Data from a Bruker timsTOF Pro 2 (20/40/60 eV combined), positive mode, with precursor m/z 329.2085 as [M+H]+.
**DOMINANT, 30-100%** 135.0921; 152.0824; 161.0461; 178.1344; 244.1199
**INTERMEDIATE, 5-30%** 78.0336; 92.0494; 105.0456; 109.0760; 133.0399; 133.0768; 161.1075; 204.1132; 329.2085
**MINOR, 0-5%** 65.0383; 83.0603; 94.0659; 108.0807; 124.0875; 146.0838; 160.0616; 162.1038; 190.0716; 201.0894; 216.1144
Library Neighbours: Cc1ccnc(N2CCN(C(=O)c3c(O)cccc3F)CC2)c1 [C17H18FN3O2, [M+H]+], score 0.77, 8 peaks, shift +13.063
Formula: C17H24N6O
Precursor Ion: C17H25N6O+
Fragments: 204.1132 C11H14N3O+; 178.1344 C10H16N3+; 161.1075 C10H13N2+; 152.0824 C7H10N3O+; 135.0921 C8H11N2+; 109.0760 C6H9N2+; 92.0494 C6H6N+; 78.0336 C5H4N+
Smiles: Cc1ccnc(N2CCN(C(=O)Nc3c(C)nn(C)c3C)CC2)c1
Name: 4-(4-methylpyridin-2-yl)-N-(1,3,5-trimethyl-1H-pyrazol-4-yl)piperazine-1-carboxamide
